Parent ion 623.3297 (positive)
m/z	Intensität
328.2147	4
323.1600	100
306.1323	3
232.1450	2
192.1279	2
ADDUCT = [2M+Na]+
FORMULA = C15H20N6O
FRAGMENTS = 323.1600 C15H20N6NaO+; 306.1323 C15H17N5NaO+
NAME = 3-{1-[(5-methylpyrazin-2-yl)methyl]piperidin-3-yl}-1H-pyrazole-5-carboxamide
SMILES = Cc1cnc(CN2CCCC(c3cc(C(N)=O)[nH]n3)C2)cn1
INSTRUMENT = Bruker timsTOF Pro 2
COLLISION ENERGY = stepped 20/40/60 eV
CCS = 238.4
